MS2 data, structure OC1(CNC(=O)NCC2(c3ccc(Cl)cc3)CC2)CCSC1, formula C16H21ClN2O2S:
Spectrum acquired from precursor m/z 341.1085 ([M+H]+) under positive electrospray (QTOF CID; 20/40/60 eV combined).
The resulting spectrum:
Ion m/z | 99.0266 | 116.0532 | 125.0156 | 130.0774 | 134.0640 | 167.0390 | 182.0714 | 196.0764 | 197.0835 | 323.0989
RA | 100 | 18 | 8 | 7 | 31 | 12 | 23 | 8 | 10 | 24
CCS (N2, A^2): 173.9
